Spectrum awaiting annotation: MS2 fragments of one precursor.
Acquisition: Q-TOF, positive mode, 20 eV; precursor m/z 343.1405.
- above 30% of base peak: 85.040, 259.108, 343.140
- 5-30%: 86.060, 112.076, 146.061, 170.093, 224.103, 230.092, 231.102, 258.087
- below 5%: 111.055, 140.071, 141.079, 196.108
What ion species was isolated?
[M+H]+
What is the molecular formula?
C17H18N4O4
Structure, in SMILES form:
Cc1nnc(C2COCCN2C(=O)C(C)Oc2ccccc2C#N)o1
